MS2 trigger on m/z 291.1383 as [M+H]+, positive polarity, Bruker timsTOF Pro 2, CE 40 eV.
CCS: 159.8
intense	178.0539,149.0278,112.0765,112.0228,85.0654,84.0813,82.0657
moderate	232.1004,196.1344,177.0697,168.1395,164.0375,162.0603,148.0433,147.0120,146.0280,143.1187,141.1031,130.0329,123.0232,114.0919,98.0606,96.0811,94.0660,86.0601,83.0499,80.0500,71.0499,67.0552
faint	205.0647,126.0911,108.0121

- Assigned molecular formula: C12H22N2O4S
- Structure, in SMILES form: CNC(=O)C1CCN(S(=O)(=O)CC2CCCO2)CC1
